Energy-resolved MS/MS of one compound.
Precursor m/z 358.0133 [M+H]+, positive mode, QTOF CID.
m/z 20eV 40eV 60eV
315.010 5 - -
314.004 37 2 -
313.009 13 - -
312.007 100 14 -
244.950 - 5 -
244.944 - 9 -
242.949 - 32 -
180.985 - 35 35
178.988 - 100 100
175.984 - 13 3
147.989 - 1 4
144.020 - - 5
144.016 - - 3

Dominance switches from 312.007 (C11H10ClF3NO2S+) to 178.988 (C7H3ClF3+) across the collision energy range.
FORMULA	C12H11ClF3NO4S
SMILES	S(=O)(=O)(c1cc(Cl)ccc1C(F)(F)F)N1CCCC1C(=O)O
